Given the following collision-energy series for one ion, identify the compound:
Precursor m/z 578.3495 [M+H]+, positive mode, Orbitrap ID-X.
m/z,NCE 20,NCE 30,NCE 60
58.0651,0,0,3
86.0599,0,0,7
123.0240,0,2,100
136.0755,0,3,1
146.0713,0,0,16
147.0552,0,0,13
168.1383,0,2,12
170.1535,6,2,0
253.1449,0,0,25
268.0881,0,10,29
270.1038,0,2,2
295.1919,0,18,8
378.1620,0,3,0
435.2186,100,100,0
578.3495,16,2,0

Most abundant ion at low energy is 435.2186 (C25H28FN4O2+); at high energy it is 123.0240 (C7H4FO+).
1. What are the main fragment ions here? 435.2186 C25H28FN4O2+; 295.1919 C18H23N4+; 268.0881 C15H11FN3O+; 168.1383 C10H18NO+; 123.0240 C7H4FO+
2. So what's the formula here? C33H44FN5O3
3. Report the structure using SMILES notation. CC(C)NC(=O)C1CCC(n2c(NC(=O)c3ccc(F)cc3)nc3ccc(CN4CCC(C(C)(C)O)CC4)cc32)CC1
4. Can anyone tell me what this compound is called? Belizatinib
